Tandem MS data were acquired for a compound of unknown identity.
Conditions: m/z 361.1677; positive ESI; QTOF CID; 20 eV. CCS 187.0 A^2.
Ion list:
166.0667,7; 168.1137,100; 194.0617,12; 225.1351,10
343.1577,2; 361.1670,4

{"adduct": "[M+H]+", "neutral_mass": "360.1598", "precursor_ion": "C18H22FN4O3+", "fragments": "225.1351 C10H17N4O2+; 194.0617 C10H9FNO2+; 166.0667 C9H9FNO+", "formula": "C18H21FN4O3", "rdbe": "10", "groups": "amide, benzene ring, piperidine, aryl fluoride", "smiles": "Cc1noc(C2CCN(C(=O)CNC(=O)Cc3cccc(F)c3)CC2)n1"}
